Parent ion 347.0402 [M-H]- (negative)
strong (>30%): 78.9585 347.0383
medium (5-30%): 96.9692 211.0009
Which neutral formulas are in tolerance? C10H13N4O8P (+1.1 ppm), C12H9ClN8O3 (-3.3 ppm), C9H8F3N8O2P (+4.3 ppm); 68 CHNOPSFCl formulas within 5 ppm
Which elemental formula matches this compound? C10H13N4O8P
Precursor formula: C10H12N4O8P-
Fragment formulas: 211.0009 C5H8O7P-, 96.9692 H2O4P-, 78.9585 O3P-
List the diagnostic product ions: 96.9692 = dihydrogen phosphate; 78.9585 = metaphosphate
Which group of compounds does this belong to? Purine ribonucleotides
Structure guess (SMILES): O=c1nc[nH]c2c1ncn2C1OC(COP(=O)(O)O)C(O)C1O
Name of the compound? IMP
Which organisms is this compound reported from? Homo sapiens, Caenorhabditis elegans, Escherichia coli
Instrument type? Orbitrap ID-X
Energy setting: NCE 20%
